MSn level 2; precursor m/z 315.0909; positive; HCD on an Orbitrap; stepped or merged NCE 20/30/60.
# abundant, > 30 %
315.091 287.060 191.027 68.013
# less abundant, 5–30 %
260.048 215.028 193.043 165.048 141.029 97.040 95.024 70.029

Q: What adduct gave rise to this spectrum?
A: [M+H]+
Q: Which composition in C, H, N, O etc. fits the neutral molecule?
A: C15H14N4O2S
Q: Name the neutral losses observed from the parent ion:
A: C2H4 (ethylene) to 287.060
Q: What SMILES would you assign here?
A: CCOc1cc(C(=O)Nc2nc3c(C)cccc3s2)ncn1
